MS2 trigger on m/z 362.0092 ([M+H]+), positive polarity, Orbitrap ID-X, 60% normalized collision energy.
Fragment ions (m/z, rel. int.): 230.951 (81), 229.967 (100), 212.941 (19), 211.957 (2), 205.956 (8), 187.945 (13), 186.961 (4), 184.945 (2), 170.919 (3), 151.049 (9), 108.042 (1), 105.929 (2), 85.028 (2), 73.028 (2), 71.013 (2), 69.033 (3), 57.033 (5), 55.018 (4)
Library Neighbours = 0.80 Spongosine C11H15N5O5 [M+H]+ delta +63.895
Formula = C10H12BrN5O5
Fragments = 229.967 C5H5BrN5O+, 212.941 C5H2BrN4O+, 186.961 C4H4BrN4+, 151.049 C5H5N5O+, 57.033 C3H5O+, 55.018 C3H3O+
Smiles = Nc1nc(=O)c2nc(Br)n(C3OC(CO)C(O)C3O)c2[nH]1
Name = 8-Bromoguanosine
